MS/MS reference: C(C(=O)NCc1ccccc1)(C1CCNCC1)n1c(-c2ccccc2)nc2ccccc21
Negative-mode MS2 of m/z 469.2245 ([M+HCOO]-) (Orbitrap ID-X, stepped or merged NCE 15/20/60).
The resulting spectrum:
44.9976:0.052, 193.0761:1.000, 423.2189:0.398 C27H27N4O-
